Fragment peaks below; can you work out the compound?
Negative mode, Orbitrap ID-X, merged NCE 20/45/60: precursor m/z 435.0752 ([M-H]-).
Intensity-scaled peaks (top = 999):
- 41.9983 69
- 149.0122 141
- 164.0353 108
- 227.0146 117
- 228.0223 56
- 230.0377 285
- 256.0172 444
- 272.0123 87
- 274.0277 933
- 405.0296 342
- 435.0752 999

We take [M-H]-, so the intact neutral weighs 435.0752 + 1.0073 = 436.0825 Da.
Within 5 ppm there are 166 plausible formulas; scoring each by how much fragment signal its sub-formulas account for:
C22H17N2O6P +0.1 ppm, 100%
C12H15F3N10OS2 +0.2 ppm, 100%
C14H13FN10O4S -0.3 ppm, 100%
C23H17ClN2O5 -0.3 ppm, 100%
C14H18F6N4OS2 -0.3 ppm, 100%
Product-ion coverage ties C23H17ClN2O5 with C22H17N2O6P; formula assigned as C23H17ClN2O5 (-0.3 ppm, RDBE 16).
So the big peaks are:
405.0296 C21H10ClN2O5-, loss of C2H6
256.0172 C14H7ClNO2-, loss of C9H9NO3
230.0377 C13H9ClNO-, loss of C10H7NO4
164.0353 C8H6NO3-, loss of C15H10ClNO2
41.9983 CNO-, loss of C22H16ClNO4; cyanate
Interpreted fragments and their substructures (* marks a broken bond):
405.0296 *Oc1ccc(O*)c(NC(=O)c2ccc3c(c2)C(=O)N(c2ccc(Cl)cc2)C3=O)c1
256.0172 *c1ccc2c(c1)C(=O)N(c1ccc(Cl)cc1)C2=O
Pretty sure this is COc1ccc(OC)c(NC(=O)c2ccc3c(c2)C(=O)N(c2ccc(Cl)cc2)C3=O)c1 - formula checks out as C23H17ClN2O5.
